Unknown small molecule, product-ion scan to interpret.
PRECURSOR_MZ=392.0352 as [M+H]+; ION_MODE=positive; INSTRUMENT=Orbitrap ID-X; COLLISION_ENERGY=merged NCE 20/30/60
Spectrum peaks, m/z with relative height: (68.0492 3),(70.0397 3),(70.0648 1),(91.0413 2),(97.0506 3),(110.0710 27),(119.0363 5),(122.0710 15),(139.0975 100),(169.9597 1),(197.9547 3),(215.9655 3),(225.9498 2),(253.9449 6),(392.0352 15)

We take [M+H]+, so the intact neutral weighs 392.0352 - 1.0073 = 391.0279 Da.
Allowing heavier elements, C15H14BrN5O3 fits at -0.2 ppm (RDBE 11).
Annotated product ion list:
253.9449 C9H5BrNO3+, loss of C6H10N4
139.0975 C6H11N4+, loss of C9H4BrNO3
122.0710 C6H8N3+, loss of C9H7BrN2O3
110.0710 C5H8N3+, loss of C10H7BrN2O3
70.0397 C2H4N3+, loss of C13H11BrN2O3
Putative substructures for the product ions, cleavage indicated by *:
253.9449 *C(=O)c1cc(Br)cc2c1NC(=O)CO2
139.0975 *NCc1nncn1C1CC1
122.0710 *Cc1nncn1C1CC1
110.0710 *c1nncn1C1CC1
Spectrum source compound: O=C1COc2cc(Br)cc(C(=O)NCc3nncn3C3CC3)c2N1, C15H14BrN5O3.
